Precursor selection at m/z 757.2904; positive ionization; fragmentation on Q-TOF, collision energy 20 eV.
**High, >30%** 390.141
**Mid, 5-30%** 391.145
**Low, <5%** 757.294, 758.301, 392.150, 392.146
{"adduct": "[2M+Na]+", "formula": "C18H20F3N3O2"}
